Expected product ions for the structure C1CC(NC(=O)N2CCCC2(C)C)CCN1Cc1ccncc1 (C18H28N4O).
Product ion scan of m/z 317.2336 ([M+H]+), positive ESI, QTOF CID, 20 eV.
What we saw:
S (over 30%): [317.2340 [C18H29N4O+], 218.1296 [C12H16N3O+]]
M (5 to 30%): [126.0923 [C7H12NO+], 100.1129 [C6H14N+]]
W (up to 5%): [175.1243 [C11H15N2+], 84.0818 [C5H10N+]]
CCS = 177.8
